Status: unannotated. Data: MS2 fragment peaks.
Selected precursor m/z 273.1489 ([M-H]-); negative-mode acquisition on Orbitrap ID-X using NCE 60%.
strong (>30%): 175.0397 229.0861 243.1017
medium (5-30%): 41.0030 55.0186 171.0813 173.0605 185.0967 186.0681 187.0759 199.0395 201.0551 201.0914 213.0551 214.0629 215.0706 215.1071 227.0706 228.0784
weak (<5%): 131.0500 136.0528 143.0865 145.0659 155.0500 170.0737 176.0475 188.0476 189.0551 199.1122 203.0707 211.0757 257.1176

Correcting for [M-H]-, the parent compound comes out at 273.1489 + 1.0073 = 274.1562 Da.
Candidates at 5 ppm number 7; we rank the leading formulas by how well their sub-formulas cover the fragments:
C17H22O3 -2.6 ppm, 93%
C7H20F2N6O3 -1.2 ppm, 78%
C15H24F2S -1.8 ppm, 72%
C12H23ClN4O +0.5 ppm, 63%
The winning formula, C17H22O3, shows a -2.6 ppm deviation and RDBE 7.
Going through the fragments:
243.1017 C15H15O3-, loss of C2H6
229.0861 C14H13O3-, loss of C3H8
215.1071 C14H15O2-, loss of C3H6O
215.0706 C13H11O3-, loss of C4H10
201.0914 C13H13O2-, loss of C4H8O
201.0551 C12H9O3-, loss of C5H12
185.0967 C13H13O-, loss of C4H8O2
175.0397 C10H7O3-, loss of C7H14
173.0605 C11H9O2-, loss of C6H12O
Result: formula C17H22O3, SMILES C(=Cc1cc(O)c(C)c(O)c1C=O)C(C)=CC(C)CC
